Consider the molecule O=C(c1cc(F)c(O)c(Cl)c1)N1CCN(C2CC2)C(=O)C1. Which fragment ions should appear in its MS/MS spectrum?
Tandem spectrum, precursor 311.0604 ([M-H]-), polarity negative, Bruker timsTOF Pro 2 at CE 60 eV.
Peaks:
(106.9938) 0.023
(115.9828) 0.256
(142.9699) 0.087
(143.9782) 1.000
(144.9857) 0.207
(169.9820) 0.122
(171.9731) 0.047
(172.9806) 0.028
(183.9958) 0.023
(199.9919) 0.056
(211.9926) 0.031
Collision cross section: 173.2
